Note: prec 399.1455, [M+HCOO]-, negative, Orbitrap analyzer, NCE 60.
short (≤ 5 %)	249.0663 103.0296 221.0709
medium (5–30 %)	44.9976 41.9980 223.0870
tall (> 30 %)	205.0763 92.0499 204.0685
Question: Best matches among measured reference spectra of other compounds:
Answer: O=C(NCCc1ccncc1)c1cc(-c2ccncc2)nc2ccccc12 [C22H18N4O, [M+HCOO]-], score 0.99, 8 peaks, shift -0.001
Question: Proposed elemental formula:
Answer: C22H18N4O
Question: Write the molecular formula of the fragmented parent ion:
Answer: C23H19N4O3-
Question: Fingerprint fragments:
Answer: 41.9980 = cyanate
Question: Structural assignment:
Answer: O=C(NCCc1ccncc1)c1cc(-c2ccccn2)nc2ccccc12
Question: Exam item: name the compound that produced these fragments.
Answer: 2-(pyridin-2-yl)-N-[2-(pyridin-4-yl)ethyl]quinoline-4-carboxamide
